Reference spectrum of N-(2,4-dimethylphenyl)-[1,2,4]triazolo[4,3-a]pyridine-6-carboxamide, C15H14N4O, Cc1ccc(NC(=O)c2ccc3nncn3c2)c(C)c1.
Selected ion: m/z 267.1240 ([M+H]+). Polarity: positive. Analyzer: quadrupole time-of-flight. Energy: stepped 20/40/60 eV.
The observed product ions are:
strong (>30%): 267.1248
medium (5-30%): 93.0451 118.0405 119.0479 120.0558
weak (<5%): 120.0815 207.0901 249.1134
